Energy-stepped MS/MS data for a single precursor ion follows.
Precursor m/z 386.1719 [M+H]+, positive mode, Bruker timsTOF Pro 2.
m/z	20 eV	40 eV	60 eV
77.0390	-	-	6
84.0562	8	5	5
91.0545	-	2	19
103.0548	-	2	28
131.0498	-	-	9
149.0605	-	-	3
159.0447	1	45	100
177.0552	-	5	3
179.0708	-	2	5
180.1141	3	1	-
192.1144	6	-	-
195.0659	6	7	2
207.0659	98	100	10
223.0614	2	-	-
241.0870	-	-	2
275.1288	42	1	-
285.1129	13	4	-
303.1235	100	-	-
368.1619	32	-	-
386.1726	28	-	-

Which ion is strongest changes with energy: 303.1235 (C17H19O5+) at the low end, 159.0447 (C10H7O2+) at the high end.
Exercise: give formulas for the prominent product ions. 368.1619 C20H22N3O4+; 303.1235 C17H19O5+; 285.1129 C17H17O4+; 275.1288 C16H19O4+; 207.0659 C11H11O4+; 159.0447 C10H7O2+; 103.0548 C8H7+; 91.0545 C7H7+
What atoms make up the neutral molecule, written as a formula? C20H23N3O5
Compound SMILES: COc1c(C)c2c(c(O)c1CC=C(C)CCC(=O)Nc1cn[nH]c1)C(=O)OC2
